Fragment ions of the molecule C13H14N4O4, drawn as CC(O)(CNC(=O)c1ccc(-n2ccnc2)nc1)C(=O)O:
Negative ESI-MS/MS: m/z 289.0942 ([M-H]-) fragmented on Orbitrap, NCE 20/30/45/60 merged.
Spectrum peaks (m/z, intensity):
peaks = [(41.998,30,"CNO-"),(67.030,20,"C3H3N2-"),(70.029,8,"C3H4NO-"),(98.024,16,"C4H4NO2-"),(144.056,15,"C8H6N3-"),(187.062,15,"C9H7N4O-"),(188.046,8),(227.093,4,"C12H11N4O-"),(228.065,2),(243.088,48,"C12H11N4O2-"),(271.083,6,"C13H11N4O3-"),(289.093,100,"C13H13N4O4-")]
